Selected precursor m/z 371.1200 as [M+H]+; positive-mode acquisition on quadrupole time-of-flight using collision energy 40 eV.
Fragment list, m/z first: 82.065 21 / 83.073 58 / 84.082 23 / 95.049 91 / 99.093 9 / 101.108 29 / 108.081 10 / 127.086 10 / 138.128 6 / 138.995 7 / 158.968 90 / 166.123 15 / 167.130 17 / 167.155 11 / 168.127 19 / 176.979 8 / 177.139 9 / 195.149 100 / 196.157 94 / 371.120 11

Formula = C17H23ClN2O3S
Smiles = NCC1CCN(C(=O)C2(S(=O)(=O)c3ccc(Cl)cc3)CCCC2)C1
